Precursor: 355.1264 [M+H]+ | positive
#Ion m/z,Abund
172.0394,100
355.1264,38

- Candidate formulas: C17H17F3N2O3 (0.0 ppm), C13H27N2O3PS2 (-2.7 ppm), C10H14F4N8O2 (+4.3 ppm), C14H18N4O7 (+4.4 ppm); 47 CHNOPSFCl formulas within 5 ppm
- Elemental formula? C17H17F3N2O3
- Structure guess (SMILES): O=C(c1ccc(-c2cnco2)cc1)N1CCCC(O)(C(F)(F)F)CC1
- Instrument: Orbitrap ID-X
- Energy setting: 20% (normalized)
